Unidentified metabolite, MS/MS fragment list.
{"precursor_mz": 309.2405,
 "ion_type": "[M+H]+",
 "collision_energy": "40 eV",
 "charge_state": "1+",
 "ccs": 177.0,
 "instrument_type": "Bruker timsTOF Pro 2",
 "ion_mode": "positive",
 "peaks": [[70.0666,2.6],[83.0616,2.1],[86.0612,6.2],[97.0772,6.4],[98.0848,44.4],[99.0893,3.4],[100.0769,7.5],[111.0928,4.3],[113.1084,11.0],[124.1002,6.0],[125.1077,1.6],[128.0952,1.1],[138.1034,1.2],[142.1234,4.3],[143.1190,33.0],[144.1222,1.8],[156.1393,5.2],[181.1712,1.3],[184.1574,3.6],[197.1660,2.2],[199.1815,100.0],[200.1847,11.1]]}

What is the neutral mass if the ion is [M+H]+? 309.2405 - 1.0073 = 308.2332 Da.
There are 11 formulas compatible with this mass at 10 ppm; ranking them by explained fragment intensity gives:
C15H28N6O +2.5 ppm, 94%
C12H29FN6O2 -1.2 ppm, 89%
C13H33N4O2P -2.9 ppm, 86%
Top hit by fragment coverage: C15H28N6O [+2.5 ppm, RDBE 5]
The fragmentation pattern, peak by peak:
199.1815 C11H23N2O+, loss of C4H6N4
156.1393 C9H18NO+, loss of C6H11N5
143.1190 C7H15N2O+, loss of C8H14N4
124.1002 C7H12N2+, loss of C8H17N4O
113.1084 C6H13N2+, loss of C9H16N4O
100.0769 C5H10NO+, loss of C10H19N5
98.0848 C5H10N2+, loss of C10H19N4O
97.0772 C5H9N2+, loss of C10H20N4O
86.0612 C4H8NO+, loss of C11H21N5
Bond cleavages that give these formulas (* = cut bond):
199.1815 *CN1CCN(CC(O)C(C)(C)C)CC1
143.1190 *CN1CCN(CC(*)O)CC1
113.1084 *CN1CCN(C*)CC1
Identity: 1-{4-[(1-cyclopropyl-1H-1,2,3,4-tetrazol-5-yl)methyl]piperazin-1-yl}-3,3-dimethylbutan-2-ol, C15H28N6O, structure OC(CN1CCN(Cc2nnnn2C2CC2)CC1)C(C)(C)C.
